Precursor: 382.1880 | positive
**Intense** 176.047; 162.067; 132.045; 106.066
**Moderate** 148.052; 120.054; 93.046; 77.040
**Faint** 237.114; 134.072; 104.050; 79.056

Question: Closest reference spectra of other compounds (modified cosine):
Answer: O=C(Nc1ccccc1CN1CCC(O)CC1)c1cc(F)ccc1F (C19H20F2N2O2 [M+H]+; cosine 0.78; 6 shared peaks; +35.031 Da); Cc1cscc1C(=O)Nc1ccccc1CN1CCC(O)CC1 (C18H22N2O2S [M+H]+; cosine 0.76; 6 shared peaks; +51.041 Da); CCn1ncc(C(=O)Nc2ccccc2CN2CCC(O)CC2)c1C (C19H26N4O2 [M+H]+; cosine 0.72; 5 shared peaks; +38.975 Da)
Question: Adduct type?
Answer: [M+H]+
Question: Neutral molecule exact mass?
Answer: 381.1801
Question: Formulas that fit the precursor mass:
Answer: C20H23N5O3 (+1.7 ppm), C17H27ClF3N3O (+3.3 ppm), C11H28N9O2PS (-4.5 ppm), C20H26ClF2N3 (+6.3 ppm); 60 CHNOPSFCl formulas within 10 ppm
Question: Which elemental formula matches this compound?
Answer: C20H23N5O3
Question: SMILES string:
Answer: Cn1ncc2c(O)c(C(=O)Nc3ccccc3CN3CCC(O)CC3)cnc21
Question: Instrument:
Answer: Bruker timsTOF Pro 2
Question: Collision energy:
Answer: 60 eV
Question: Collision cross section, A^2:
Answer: 194.4
